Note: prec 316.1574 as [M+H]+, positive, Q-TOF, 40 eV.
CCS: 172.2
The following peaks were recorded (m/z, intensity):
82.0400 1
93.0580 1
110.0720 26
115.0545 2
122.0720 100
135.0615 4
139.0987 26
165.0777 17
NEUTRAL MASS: 315.1495
PRECURSOR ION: C16H19FN5O+
FRAGMENTS: 165.0777 C7H9N4O+; 135.0615 C9H8F+
FORMULA: C16H18FN5O
RDBE: 10
GROUPS: urea; benzene ring; aryl fluoride
SMILES: O=C(NCc1nnc2n1CCC2)NC1(c2cccc(F)c2)CC1
